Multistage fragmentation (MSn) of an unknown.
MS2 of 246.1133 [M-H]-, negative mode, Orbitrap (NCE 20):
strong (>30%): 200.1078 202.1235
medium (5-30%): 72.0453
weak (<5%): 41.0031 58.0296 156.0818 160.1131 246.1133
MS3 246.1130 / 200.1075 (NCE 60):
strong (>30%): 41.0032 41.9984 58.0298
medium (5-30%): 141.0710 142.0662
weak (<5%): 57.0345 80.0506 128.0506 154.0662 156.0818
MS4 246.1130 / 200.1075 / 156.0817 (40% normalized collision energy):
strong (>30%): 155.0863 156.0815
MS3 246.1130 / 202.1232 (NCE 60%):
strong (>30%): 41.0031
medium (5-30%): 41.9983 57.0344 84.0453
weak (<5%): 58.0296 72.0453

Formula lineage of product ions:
C14H16NO3-, minus CH2O2 gives C13H14NO-, minus C2H4O gives C11H10N-
C14H16NO3-, minus CO2 gives C13H16NO-
Formula: C14H17NO3
Elucidated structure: CC(=O)N1CCC(C(=O)O)(c2ccccc2)CC1
Any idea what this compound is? 1-acetyl-4-phenylpiperidine-4-carboxylic acid
